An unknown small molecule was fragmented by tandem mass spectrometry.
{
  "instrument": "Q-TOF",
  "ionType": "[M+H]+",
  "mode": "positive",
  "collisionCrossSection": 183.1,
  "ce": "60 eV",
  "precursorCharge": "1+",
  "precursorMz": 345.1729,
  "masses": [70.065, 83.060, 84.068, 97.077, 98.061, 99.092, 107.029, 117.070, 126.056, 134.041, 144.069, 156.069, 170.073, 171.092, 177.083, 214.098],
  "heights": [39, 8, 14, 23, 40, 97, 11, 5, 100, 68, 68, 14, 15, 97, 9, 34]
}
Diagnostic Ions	70.065 = pyrrolinium (proline/pyrrolidine immonium)
Formula	C18H21FN4O2
Groups	imide; tertiary amine; nitrile; benzene ring; piperazine; aryl fluoride
Smiles	N#Cc1ccc(F)cc1CN1CCN(CCN2C(=O)CCC2=O)CC1
